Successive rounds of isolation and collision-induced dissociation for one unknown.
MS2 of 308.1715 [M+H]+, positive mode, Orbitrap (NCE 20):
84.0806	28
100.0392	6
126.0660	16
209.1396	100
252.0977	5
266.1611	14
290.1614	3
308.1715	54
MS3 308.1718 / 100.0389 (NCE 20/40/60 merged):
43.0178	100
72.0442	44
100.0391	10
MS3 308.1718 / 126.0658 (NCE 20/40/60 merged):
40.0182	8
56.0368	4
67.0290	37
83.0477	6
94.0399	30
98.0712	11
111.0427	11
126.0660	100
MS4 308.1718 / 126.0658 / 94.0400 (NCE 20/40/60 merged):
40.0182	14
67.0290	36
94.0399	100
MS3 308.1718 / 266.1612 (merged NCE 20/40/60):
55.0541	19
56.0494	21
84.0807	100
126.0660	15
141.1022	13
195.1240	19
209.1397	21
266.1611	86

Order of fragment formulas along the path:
C14H22N5O3+, minus C10H16N4O gives C4H6NO2+
C14H22N5O3+, minus C9H14N2O2 gives C5H8N3O+, minus CH4O gives C4H4N3+
C14H22N5O3+, minus C2H2O gives C12H20N5O2+
Formula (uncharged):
C14H21N5O3
What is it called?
N-(2-{4-[(3-METHOXYPYRAZIN-2-YL)AMINO]PIPERIDIN-1-YL}-2-OXOETHYL)ACETAMIDE
Inferred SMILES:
COc1nccnc1NC1CCN(C(=O)CNC(C)=O)CC1
